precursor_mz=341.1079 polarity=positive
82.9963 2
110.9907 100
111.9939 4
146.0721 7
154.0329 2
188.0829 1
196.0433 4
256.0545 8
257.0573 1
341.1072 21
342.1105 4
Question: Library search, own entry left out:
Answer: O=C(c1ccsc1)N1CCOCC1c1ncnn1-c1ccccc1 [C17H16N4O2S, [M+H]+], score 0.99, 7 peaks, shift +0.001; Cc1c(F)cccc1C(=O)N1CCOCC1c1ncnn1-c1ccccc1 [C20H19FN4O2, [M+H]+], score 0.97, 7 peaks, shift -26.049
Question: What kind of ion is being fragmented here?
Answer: [M+H]+
Question: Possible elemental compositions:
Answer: C12H11F3N8O (-0.5 ppm), C16H21ClN2O2S (-1.8 ppm), C11H21ClF4N2OS (+2.1 ppm), C17H16N4O2S (+3.6 ppm), C14H20ClF3N2S (+5.4 ppm); 87 CHNOPSFCl formulas within 10 ppm
Question: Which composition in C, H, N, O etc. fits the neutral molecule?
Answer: C17H16N4O2S
Question: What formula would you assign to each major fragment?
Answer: 196.0433 C9H10NO2S+, 146.0721 C8H8N3+, 110.9907 C5H3OS+
Question: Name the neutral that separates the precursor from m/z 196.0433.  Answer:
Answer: C8H7N3
Question: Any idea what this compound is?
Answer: 3-(1-phenyl-1H-1,2,4-triazol-5-yl)-4-(thiophene-2-carbonyl)morpholine
Question: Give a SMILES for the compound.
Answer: O=C(c1cccs1)N1CCOCC1c1ncnn1-c1ccccc1
Question: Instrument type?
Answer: Bruker timsTOF Pro 2
Question: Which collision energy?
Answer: 20/40/60 eV combined
Question: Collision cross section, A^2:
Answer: 174.2
